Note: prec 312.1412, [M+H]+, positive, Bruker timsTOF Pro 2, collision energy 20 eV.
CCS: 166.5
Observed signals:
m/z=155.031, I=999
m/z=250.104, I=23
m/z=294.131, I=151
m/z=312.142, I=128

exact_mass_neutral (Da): 311.1333. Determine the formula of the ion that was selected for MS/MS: C16H20F2NO3+. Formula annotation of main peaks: 294.131 C16H18F2NO2+; 155.031 C8H5F2O+. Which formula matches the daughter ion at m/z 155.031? C8H5F2O+. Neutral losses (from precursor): H2O (water) to 294.131. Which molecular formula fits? C16H19F2NO3. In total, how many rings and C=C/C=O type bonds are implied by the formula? 7. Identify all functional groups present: carboxylic acid; amide; benzene ring; piperidine; aryl fluoride. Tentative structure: Cc1ccc(C(=O)N2CCCC(CCC(=O)O)C2)c(F)c1F.
